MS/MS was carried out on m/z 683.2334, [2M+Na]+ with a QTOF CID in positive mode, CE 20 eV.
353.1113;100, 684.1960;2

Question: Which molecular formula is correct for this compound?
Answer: C17H18N2O5
Question: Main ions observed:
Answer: 353.1113 C17H18N2NaO5+
Question: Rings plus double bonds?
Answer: 10
